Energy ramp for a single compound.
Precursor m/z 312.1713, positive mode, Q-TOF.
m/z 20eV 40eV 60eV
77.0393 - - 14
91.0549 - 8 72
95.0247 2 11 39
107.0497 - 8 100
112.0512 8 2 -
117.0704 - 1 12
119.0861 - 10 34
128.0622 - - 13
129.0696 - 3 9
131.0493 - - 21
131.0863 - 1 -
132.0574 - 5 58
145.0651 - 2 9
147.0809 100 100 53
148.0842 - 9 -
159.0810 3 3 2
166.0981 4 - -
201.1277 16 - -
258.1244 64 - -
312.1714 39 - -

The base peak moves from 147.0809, C10H11O+, at the lowest energy to 107.0497, C7H7O+, at the highest.
{"adduct": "[M+H]+", "fragments": "258.1244 C14H16N3O2+, 147.0809 C10H11O+, 132.0574 C7H6N3+, 131.0493 C9H7O+, 128.0622 C10H8+, 119.0861 C9H11+, 117.0704 C9H9+, 107.0497 C7H7O+", "formula": "C18H21N3O2", "smiles": "c1(C(=O)NC2CCc3cc(O)ccc3C2)ccnn1C1CCC1"}
